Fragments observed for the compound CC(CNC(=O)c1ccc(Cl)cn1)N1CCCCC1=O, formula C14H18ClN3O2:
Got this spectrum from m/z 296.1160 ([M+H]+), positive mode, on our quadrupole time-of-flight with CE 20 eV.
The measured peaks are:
"peak_mz","norm. int.","Annotation"
"139.1234","4","C8H15N2+"
"140.1076","100","C8H14NO+"
"197.0480","18","C9H10ClN2O+"
"278.1061","8","C14H17ClN3O+"
"296.1166","24","C14H19ClN3O2+"
